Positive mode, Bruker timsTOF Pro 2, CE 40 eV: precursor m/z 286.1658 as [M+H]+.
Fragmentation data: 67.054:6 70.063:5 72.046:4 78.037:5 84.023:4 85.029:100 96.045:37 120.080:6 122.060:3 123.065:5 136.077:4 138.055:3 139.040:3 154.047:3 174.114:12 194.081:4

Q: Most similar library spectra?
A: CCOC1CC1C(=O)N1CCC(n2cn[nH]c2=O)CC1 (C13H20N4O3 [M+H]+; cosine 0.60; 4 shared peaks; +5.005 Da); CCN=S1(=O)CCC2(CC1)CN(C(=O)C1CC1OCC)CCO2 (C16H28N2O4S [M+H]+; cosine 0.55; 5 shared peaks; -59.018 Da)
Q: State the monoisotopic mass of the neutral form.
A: 285.1576
Q: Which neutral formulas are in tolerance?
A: C15H19N5O (-1.5 ppm), C10H19F4N5 (+3.0 ppm), C14H23NO5 (+3.2 ppm), C12H25F2NO2S (+3.9 ppm); 14 CHNOPSFCl formulas within 10 ppm
Q: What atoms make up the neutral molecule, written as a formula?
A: C14H23NO5
Q: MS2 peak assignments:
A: 194.081 C10H12NO3+; 174.114 C8H16NO3+; 136.077 C8H10NO+; 120.080 C8H10N+; 96.045 C5H6NO+; 85.029 C4H5O2+; 84.023 C4H4O2+; 67.054 C5H7+
Q: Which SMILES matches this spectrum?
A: CCOC1CC1C(=O)N(CCC(=O)O)C1CCOCC1
